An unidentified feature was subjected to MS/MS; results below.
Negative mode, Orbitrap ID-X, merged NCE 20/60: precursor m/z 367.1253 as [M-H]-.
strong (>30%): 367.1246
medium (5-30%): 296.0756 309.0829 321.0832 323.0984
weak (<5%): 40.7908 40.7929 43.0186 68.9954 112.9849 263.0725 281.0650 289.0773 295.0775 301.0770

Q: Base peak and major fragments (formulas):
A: 323.0984 C19H13F2N2O-, 321.0832 C19H11F2N2O-
Q: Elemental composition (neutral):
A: C21H18F2N2O2
Q: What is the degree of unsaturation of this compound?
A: 13
Q: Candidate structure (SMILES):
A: c1(F)cc(-c2cnccc2-c2ccc(N3CCOCC3)cc2)cc(F)c1O
